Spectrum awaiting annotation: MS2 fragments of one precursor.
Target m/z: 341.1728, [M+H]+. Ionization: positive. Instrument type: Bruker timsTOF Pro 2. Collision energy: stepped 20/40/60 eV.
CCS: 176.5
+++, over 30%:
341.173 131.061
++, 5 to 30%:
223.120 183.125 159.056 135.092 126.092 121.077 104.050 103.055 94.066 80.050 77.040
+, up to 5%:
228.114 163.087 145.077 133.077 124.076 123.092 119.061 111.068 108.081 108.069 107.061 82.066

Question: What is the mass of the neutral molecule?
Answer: 340.1648
Question: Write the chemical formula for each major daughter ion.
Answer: 183.125 C8H15N4O+, 131.061 C8H7N2+, 121.077 C7H9N2+
Question: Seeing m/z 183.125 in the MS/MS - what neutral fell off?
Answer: C9H6N2O
Question: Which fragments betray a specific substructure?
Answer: 77.040 = phenyl
Question: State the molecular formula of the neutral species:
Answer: C17H20N6O2
Question: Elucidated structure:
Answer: COC1CN(C(=O)Cn2cc3ccccc3n2)CC1c1cn(C)nn1
